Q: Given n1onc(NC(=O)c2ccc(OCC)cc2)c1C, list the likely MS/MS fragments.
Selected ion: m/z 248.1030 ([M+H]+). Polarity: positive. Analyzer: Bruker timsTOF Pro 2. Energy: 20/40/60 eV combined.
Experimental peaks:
[93.034,17] [121.029,73] [149.061,100]
CCS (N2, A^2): 154.4
